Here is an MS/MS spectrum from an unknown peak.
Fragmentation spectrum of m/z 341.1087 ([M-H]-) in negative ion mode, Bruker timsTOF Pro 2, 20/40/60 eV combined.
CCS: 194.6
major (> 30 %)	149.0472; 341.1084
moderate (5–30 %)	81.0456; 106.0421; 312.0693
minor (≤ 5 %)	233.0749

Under [M-H]-, neutral M equals 341.1087 + 1.0073 = 342.1160 Da.
Accurate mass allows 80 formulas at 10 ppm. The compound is C17H18N4O2S (+2.7 ppm, 11 rings plus double bonds).
Given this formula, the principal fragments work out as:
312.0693 C15H12N4O2S-, loss of C2H5
233.0749 C12H13N2OS-, loss of C5H4N2O
106.0421 C5H4N3-, loss of C12H13NO2S
81.0456 C4H5N2-, loss of C13H12N2O2S
The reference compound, CCOc1ccc(-c2nc(NC(=O)c3cnn(C)c3)sc2C)cc1, has the formula C17H18N4O2S.
